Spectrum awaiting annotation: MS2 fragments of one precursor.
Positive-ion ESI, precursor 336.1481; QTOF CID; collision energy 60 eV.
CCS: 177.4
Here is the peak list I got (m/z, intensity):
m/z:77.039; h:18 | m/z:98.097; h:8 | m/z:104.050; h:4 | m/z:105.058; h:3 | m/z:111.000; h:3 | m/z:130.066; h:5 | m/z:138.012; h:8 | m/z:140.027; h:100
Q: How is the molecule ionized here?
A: [M+H]+
Q: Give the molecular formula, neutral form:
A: C17H22ClN3O2
Q: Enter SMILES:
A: NCC1CCCN(C(=O)C2CC(=O)N(c3ccccc3Cl)C2)C1
